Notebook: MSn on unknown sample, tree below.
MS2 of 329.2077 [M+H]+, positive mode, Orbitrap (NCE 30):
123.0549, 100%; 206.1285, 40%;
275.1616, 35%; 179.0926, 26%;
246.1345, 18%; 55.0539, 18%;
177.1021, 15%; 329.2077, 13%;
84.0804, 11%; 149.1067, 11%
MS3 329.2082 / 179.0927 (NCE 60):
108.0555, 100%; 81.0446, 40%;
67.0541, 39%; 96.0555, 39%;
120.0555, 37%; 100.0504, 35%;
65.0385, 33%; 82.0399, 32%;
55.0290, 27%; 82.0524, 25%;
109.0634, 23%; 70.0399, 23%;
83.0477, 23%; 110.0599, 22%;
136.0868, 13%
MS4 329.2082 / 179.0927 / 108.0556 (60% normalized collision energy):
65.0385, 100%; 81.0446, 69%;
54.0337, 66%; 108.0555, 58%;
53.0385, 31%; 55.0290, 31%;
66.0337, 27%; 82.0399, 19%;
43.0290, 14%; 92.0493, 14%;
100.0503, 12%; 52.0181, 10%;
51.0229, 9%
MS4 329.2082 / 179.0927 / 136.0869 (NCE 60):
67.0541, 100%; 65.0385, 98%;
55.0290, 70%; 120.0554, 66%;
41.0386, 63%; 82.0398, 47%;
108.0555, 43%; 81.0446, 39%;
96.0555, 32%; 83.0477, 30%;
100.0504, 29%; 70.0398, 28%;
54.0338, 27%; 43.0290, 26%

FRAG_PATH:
C17H25N6O+, minus C9H14N2 gives C8H11N4O+, minus C3H5NO gives C5H6N3+
C17H25N6O+, minus C9H14N2 gives C8H11N4O+, minus CHNO gives C7H10N3+
1. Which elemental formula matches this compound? C17H24N6O
2. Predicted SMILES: CCn1nccc1C(=O)N1CCCCC1c1nncn1CC1CC1
3. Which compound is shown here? 2-[4-(CYCLOPROPYLMETHYL)-4H-1,2,4-TRIAZOL-3-YL]-1-(1-ETHYL-1H-PYRAZOLE-5-CARBONYL)PIPERIDINE
